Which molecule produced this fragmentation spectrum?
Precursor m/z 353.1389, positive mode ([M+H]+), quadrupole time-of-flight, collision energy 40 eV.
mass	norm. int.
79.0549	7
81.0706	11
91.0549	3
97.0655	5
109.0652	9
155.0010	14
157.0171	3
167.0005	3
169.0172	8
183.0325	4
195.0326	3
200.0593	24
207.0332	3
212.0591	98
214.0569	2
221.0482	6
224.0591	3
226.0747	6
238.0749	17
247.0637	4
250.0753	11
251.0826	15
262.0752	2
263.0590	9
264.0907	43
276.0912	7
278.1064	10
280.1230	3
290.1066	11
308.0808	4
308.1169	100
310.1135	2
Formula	C16H21ClN4O3
Smiles	CN(C)C(=O)c1cnc(N2CC3COCCC3(C(N)=O)C2)c(Cl)c1
